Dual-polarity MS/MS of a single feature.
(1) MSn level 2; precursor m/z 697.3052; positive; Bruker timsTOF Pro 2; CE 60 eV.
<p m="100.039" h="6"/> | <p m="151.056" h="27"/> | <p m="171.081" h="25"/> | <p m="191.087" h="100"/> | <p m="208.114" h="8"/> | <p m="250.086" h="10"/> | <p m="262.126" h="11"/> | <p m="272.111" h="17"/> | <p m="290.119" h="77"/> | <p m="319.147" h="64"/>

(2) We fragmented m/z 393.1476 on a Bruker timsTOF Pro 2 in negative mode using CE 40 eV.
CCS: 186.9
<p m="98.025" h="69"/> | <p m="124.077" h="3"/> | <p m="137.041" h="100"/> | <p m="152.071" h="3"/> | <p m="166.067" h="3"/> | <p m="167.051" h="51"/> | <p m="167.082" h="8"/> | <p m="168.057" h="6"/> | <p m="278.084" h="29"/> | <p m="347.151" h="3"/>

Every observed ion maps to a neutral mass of 348.1490 from 697.3052 as [2M+H]+; 348.1494 from 393.1476 as [M+HCOO]-.
1. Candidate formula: C18H21FN2O4
2. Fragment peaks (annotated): from the [2M+H]+ precursor, 250.086 C16H12NO2+, 191.087 C12H12FO+, 100.039 C4H6NO2+
3. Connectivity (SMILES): O=C(NCCc1cc(F)cc2c1OCOC2)C1CC(=O)N(C2CC2)C1
